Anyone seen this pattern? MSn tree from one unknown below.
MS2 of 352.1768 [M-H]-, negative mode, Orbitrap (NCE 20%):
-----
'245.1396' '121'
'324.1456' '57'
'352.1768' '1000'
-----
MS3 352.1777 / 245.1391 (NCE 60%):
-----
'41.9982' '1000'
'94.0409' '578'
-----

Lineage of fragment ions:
C19H22N5O2-, minus C6H5NO gives C13H17N4O-
FORMULA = C19H23N5O2
SMILES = O=C(NC1CCCN(c2cccnn2)C1)C1CCOC1c1cccnc1
